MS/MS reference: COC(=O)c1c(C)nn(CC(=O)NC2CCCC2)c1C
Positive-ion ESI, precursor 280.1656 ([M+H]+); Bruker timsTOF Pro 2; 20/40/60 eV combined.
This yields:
mz: [109.076, 135.056, 138.055, 167.082, 194.093, 212.103, 248.140, 280.166]
intensity: [5, 14, 9, 100, 23, 32, 8, 88]
assignment: ["C6H9N2+", "C7H7N2O+", "C7H8NO2+", "C8H11N2O2+", "C9H12N3O2+", "C9H14N3O3+", "C13H18N3O2+", "C14H22N3O3+"]
